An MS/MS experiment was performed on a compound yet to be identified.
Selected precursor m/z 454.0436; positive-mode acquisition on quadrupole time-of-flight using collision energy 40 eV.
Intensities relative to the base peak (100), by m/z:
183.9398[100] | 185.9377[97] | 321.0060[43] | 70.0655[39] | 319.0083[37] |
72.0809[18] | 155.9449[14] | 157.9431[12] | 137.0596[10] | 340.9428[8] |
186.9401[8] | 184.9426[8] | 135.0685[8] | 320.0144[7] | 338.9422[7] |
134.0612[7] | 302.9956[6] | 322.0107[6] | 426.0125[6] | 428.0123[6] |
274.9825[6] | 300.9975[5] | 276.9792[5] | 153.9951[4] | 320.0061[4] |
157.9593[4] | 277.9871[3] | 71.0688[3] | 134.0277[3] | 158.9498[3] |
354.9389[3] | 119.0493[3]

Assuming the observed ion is [M+H]+, M is 454.0436 - 1.0073 = 453.0363 Da.
Elemental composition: C18H20BrN3O4S, +1.2 ppm, RDBE 10.
With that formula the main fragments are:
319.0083 C14H12BrN2O2+, loss of C4H9NO2S
183.9398 C6H3BrNO+, loss of C12H18N2O3S
155.9449 C5H3BrN+, loss of C13H18N2O4S
72.0809 C4H10N+, loss of C14H11BrN2O4S
70.0655 C4H8N+, loss of C14H13BrN2O4S; pyrrolinium (proline/pyrrolidine immonium)
Substructures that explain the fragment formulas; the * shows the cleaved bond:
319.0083 *c1cc(NC(=O)c2cncc(Br)c2)ccc1OCC
183.9398 *C(=O)c1cncc(Br)c1
155.9449 *c1cncc(Br)c1
72.0809 *N1CCCC1
The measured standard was 5-bromo-N-[4-ethoxy-3-(pyrrolidine-1-sulfonyl)phenyl]pyridine-3-carboxamide (C18H20BrN3O4S), SMILES CCOc1ccc(NC(=O)c2cncc(Br)c2)cc1S(=O)(=O)N1CCCC1.
